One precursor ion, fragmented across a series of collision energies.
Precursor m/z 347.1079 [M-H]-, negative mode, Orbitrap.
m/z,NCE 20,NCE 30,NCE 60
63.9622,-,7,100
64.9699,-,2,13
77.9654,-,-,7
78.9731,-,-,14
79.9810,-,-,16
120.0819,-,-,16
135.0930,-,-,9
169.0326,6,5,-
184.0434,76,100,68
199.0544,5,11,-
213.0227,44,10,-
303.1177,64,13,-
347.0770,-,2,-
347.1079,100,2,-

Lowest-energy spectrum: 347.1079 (C17H19N2O4S-) on top. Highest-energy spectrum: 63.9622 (O2S-) on top.
Annotate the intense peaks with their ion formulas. 303.1177 C16H19N2O2S-, 213.0227 C9H9O4S-, 199.0544 C8H11N2O2S-, 184.0434 C8H10NO2S-, 120.0819 C8H10N-, 79.9810 H2NO2S-, 78.9731 HNO2S-, 64.9699 HO2S-. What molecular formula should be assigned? C17H20N2O4S. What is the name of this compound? 3-{[(3-ethylpyridin-2-yl)methyl]sulfamoyl}-4,5-dimethylbenzoic acid. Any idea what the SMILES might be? CCc1cccnc1CNS(=O)(=O)c1cc(C(=O)O)cc(C)c1C.
